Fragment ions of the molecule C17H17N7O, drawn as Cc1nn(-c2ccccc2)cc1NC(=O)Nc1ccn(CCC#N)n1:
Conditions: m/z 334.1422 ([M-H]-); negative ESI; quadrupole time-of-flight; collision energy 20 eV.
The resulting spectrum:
	334.1416 ... 0.04 [C17H16N7O-]
	281.1162 ... 0.16 [C14H13N6O-]
	198.0673 ... 1.00 [C11H8N3O-]
	172.0882 ... 0.04 [C10H10N3-]
	157.0409 ... 0.51
	108.0207 ... 0.48 [C4H2N3O-]
	82.0420 ... 0.67 [C3H4N3-]
